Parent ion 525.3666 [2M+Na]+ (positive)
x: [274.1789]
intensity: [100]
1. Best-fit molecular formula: C15H25NO2
2. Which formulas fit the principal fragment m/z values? 274.1789 C15H25NNaO2+
3. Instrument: Bruker timsTOF Pro 2
4. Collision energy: 40 eV
5. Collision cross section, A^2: 231.1
